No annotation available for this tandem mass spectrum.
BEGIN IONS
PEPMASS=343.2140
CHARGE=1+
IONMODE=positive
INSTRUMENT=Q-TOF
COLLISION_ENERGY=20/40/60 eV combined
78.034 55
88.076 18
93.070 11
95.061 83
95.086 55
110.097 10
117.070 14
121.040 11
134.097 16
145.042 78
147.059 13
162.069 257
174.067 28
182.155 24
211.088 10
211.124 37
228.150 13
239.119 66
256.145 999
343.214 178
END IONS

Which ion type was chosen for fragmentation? [M+H]+
What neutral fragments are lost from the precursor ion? C4H9NO (morpholine) to 256.145
Which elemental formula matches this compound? C19H26N4O2
Structural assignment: O=c1cc(NCC2(N3CCOCC3)CCCCC2)nc2ccccn12
